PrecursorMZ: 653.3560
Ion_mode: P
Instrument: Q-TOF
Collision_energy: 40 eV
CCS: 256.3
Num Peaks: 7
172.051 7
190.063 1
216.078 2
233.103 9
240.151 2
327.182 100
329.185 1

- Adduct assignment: [2M+H]+
- Which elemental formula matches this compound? C18H22N4O2
- Proposed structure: O=C(c1cccc(-c2ncn[nH]2)c1)N1CCOC2(CCCCC2)C1
- Compound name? 4-[3-(1H-1,2,4-triazol-5-yl)benzoyl]-1-oxa-4-azaspiro[5.5]undecane
